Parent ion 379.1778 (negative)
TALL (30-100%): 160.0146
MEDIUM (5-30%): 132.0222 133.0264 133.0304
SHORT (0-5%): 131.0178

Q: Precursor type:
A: [M-H]-
Q: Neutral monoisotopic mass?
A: 380.1848
Q: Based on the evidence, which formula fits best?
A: C21H24N4O3
Q: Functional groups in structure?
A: amide; benzene ring; pyridine
Q: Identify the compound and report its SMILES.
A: Cc1ccccc1C(=O)NC(CC(C)C)C(=O)Nc1cnc2onc(C)c2c1
Q: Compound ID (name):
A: 4-methyl-N-{3-methyl-[1,2]oxazolo[5,4-b]pyridin-5-yl}-2-[(2-methylphenyl)formamido]pentanamide
Q: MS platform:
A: Bruker timsTOF Pro 2
Q: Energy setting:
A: 60 eV
Q: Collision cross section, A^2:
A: 218.4
